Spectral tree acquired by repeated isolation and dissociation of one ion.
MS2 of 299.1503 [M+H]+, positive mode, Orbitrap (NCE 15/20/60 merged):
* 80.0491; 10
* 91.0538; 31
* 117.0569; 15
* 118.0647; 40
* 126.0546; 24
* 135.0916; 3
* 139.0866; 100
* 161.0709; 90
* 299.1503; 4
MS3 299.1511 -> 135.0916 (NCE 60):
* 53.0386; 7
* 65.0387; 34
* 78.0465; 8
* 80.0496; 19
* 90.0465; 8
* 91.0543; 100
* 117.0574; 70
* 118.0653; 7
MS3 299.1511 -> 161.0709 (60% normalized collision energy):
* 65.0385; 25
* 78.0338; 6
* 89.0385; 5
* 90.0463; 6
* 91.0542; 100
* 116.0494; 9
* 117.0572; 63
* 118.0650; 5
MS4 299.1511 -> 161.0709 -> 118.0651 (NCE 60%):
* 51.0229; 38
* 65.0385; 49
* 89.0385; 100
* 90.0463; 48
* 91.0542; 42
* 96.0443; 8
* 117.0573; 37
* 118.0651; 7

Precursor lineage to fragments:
C16H19N4O2+ -(C8H8N2O2)-> C8H11N2+
C16H19N4O2+ -(C7H10N2O)-> C9H9N2O+ -(CHNO)-> C8H8N+
FORMULA	C16H18N4O2
SMILES	c1(CN(C)C(=O)Nc2cccc(C3CC3)n2)cccc(=O)[nH]1
